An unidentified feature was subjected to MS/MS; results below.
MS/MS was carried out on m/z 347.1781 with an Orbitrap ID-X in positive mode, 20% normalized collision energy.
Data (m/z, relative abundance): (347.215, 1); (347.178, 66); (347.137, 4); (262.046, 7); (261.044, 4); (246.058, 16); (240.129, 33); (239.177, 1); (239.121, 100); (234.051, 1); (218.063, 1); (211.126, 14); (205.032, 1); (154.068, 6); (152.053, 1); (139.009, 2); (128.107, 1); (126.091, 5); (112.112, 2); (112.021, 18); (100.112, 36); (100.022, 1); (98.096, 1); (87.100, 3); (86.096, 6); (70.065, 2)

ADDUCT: [M+H]+
NEUTRAL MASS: 346.1715
PRECURSOR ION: C19H27N2O2S+
FRAGMENTS: 246.058 C13H12NO2S+, 240.129 C12H20N2OS+, 239.121 C12H19N2OS+, 112.021 C5H6NS+, 100.112 C6H14N+
FORMULA: C19H26N2O2S
RDBE: 8
GROUPS: amide; benzene ring; thiazole
SMILES: C(CC)N(CCC)C(=O)c1sc(COc2ccc(C)cc2)nc1C
